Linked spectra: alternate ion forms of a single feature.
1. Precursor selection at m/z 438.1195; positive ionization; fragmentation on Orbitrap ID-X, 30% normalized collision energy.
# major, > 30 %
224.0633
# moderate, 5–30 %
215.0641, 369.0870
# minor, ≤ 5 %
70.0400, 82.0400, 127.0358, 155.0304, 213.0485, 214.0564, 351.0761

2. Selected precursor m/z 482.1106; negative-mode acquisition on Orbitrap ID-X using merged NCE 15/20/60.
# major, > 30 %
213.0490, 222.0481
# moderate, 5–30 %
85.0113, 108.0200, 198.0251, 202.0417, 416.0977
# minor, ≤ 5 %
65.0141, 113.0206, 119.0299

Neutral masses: 437.1122 from 438.1195 as [M+H]+, 437.1124 from 482.1106 as [M+HCOO]-.
Question: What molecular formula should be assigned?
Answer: C22H17F2N5OS
Question: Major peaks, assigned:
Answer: from the [M+H]+ precursor, 369.0870 C20H15F2N2OS+, 224.0633 C10H8F2N3O+, 215.0641 C12H11N2S+
Question: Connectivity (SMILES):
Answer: CC(c1nc(-c2ccc(C#N)cc2)cs1)C(O)(Cn1cncn1)c1ccc(F)cc1F
Question: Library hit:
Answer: Ravuconazole
